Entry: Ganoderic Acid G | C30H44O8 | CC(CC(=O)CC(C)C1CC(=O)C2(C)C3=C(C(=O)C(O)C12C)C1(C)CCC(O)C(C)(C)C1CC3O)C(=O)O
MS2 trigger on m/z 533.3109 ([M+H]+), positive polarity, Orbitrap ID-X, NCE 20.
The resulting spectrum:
109.1006 9 C8H13+
139.0748 27 C8H11O2+
241.1587 7 C17H21O+
259.1682 6 C17H23O2+
325.1793 6 C21H25O3+
331.2053 8
339.1935 8 C22H27O3+
349.2159 36 C24H29O2+
367.2262 28 C24H31O3+
371.1837 7 C22H27O5+
385.2009 17 C23H29O5+
415.2616 6
433.2727 12 C29H37O3+
443.2587 12
451.2845 63 C29H39O4+
461.2684 51 C30H37O4+
469.2942 29 C29H41O5+
479.2786 60 C30H39O5+
497.2891 100 C30H41O6+
515.2998 52 C30H43O7+
